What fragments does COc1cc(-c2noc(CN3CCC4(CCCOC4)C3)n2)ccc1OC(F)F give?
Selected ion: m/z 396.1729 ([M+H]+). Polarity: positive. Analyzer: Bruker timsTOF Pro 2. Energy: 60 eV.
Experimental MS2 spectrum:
strong (>30%): 111.081 154.123
medium (5-30%): 93.071 83.086
weak (<5%): 91.055 77.040 81.071
